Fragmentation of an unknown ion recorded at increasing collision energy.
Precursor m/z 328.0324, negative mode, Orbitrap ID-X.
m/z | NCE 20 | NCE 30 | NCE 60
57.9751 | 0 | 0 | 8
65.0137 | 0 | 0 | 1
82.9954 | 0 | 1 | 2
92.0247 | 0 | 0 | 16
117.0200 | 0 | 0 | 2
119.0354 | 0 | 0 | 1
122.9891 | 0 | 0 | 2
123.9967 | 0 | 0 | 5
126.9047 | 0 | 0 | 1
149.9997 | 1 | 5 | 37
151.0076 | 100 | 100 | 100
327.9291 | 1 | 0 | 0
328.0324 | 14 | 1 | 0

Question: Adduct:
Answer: [M-H]-
Question: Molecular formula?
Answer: C14H11N5OS2
Question: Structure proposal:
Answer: Cc1oc(-c2cccs2)nc1CSc1ncnc2nc[nH]c12
